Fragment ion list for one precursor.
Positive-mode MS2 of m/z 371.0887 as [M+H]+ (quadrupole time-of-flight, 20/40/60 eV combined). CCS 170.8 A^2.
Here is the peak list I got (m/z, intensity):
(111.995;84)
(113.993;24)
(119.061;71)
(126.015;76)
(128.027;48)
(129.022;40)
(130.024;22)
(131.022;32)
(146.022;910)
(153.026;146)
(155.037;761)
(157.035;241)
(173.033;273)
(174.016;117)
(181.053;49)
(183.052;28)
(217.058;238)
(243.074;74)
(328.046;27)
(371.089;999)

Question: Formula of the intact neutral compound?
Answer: C16H14ClF3N4O
Question: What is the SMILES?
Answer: O=C(c1ncccc1C(F)(F)F)N1CCN(c2ncccc2Cl)CC1
Question: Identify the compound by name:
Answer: 1-(3-chloropyridin-2-yl)-4-[3-(trifluoromethyl)pyridine-2-carbonyl]piperazine
